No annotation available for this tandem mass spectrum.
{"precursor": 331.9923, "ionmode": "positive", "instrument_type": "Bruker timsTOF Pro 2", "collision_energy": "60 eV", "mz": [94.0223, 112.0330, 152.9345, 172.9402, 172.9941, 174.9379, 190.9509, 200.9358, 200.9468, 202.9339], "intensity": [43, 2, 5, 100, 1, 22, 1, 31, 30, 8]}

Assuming [M+H]+, what neutral mass results? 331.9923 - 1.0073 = 330.9850 Da.
Elemental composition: C12H11BrFNO4, -1.6 ppm, RDBE 7.
Annotated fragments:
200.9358 C7H3BrFO+, loss of C5H9NO3
172.9402 C6H3BrF+, loss of C6H9NO4
94.0223 C6H3F+, loss of C6H9BrNO4
Conclusion: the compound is O=C(O)C1COCCN1C(=O)c1cc(F)ccc1Br, formula C12H11BrFNO4.
